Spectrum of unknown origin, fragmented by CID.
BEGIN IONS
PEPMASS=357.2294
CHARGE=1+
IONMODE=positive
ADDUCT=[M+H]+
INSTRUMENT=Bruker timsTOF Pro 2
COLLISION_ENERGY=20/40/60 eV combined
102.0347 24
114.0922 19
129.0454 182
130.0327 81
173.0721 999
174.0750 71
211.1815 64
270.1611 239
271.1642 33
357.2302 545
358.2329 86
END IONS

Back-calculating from [M+H]+, 357.2294 - 1.0073 yields a neutral mass of 356.2221 Da.
Tolerance 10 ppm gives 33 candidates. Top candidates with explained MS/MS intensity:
C12H30ClFN8O +1.7 ppm, 57%
C11H30FN8O2P +2.2 ppm, 71%
C20H28N4O2 +2.5 ppm, 85%
Chosen: C20H28N4O2. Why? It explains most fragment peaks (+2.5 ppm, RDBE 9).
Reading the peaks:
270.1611 C16H20N3O+, loss of morpholine (C4H9NO)
211.1815 C12H23N2O+, loss of C8H6N2O
173.0721 C10H9N2O+, loss of C10H20N2O
129.0454 C8H5N2+, loss of C12H24N2O2
Fragment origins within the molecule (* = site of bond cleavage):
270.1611 *CC1CCCCN1CCn1cnc2ccccc2c1=O
211.1815 *CCN1CCCCC1CN1CCOCC1
173.0721 *CCn1cnc2ccccc2c1=O
Result: 3-(2-{2-[(morpholin-4-yl)methyl]piperidin-1-yl}ethyl)-3,4-dihydroquinazolin-4-one | C20H28N4O2 | O=c1c2ccccc2ncn1CCN1CCCCC1CN1CCOCC1
